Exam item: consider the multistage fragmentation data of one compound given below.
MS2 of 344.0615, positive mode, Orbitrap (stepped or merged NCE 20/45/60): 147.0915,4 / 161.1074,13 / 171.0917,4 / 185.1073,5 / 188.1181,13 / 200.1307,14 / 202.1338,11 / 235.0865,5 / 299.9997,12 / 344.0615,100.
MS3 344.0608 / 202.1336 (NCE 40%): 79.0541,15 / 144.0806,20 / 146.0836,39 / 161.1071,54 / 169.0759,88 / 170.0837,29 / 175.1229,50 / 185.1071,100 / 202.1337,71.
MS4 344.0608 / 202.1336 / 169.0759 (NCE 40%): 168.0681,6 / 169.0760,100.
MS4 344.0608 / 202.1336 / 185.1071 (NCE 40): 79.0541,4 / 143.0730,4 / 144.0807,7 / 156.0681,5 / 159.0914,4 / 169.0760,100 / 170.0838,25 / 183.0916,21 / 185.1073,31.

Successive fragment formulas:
C13H19IN3+, minus CH3I gives C12H16N3+, minus CH7N gives C11H9N2+
C13H19IN3+, minus CH3I gives C12H16N3+, minus H3N gives C12H13N2+
Which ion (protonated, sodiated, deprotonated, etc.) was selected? [M+H]+
Based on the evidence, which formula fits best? C13H18IN3
Write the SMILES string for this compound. CCC(CC)c1cc(C)nc2c(I)c(C)nn12
